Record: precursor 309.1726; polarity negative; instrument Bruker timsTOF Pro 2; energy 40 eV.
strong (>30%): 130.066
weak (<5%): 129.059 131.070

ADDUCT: [M-H]-
FORMULA: C18H22N4O
PRECURSOR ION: C18H21N4O-
SMILES: c1cccc2[nH]c(C)c(C(=O)NCC(C)Cn3ccnc3C)c12
